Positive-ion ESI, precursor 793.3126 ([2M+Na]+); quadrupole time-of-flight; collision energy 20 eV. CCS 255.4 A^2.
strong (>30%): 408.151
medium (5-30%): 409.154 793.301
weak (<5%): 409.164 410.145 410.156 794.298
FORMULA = C18H22F3N3O3
